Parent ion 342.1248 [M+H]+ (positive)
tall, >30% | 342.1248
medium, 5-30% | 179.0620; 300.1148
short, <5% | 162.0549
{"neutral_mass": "341.1183", "formula": "C20H20ClNO2", "precursor_ion": "C20H21ClNO2+", "name": "N-(3-acetylphenyl)-1-(4-chlorophenyl)cyclopentanecarboxamide", "smiles": "CC(=O)c1cccc(NC(=O)C2(c3ccc(Cl)cc3)CCCC2)c1", "instrument": "Orbitrap ID-X", "collision_energy": "20% (normalized)"}
